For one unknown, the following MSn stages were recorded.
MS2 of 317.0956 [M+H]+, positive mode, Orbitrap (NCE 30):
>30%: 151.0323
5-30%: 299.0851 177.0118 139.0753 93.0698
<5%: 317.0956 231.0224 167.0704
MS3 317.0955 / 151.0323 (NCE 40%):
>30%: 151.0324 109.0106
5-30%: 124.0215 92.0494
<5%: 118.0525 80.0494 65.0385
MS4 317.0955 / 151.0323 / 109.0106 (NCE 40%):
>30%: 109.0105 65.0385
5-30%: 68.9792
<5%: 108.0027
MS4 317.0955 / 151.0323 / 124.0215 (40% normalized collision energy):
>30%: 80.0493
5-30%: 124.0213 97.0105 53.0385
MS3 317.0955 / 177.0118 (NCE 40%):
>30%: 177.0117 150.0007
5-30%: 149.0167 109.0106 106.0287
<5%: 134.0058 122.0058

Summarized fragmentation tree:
C16H17N2O3S+, minus C9H10O3 gives C7H7N2S+, minus CH2N2 gives C6H5S+
C16H17N2O3S+, minus C9H10O3 gives C7H7N2S+, minus CHN gives C6H6NS+
C16H17N2O3S+, minus C8H12O2 gives C8H5N2OS+
Question: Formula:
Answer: C16H16N2O3S
Question: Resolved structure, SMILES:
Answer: CC1=CCC(C(=O)O)C(C(=O)Nc2nc3ccccc3s2)C1
Question: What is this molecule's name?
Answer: 6-[(1,3-benzothiazol-2-ylamino)carbonyl]-4-methyl-3-cyclohexene-1-carboxylic acid
